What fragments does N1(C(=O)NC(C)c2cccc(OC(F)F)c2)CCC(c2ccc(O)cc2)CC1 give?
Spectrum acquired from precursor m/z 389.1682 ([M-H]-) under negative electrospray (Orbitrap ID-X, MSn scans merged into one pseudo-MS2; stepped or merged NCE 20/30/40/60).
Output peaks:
s, above 30% of base peak: 176.1080 [C11H14NO-]; 119.0503 [C8H7O-]
m, 5-30%: 132.0580 [C9H8O-]; 389.1682 [C21H23F2N2O3-]
w, below 5%: 162.0557 [C9H8NO2-]; 339.1709 [C20H23N2O3-]; 106.0425 [C7H6O-]; 131.0503 [C9H7O-]
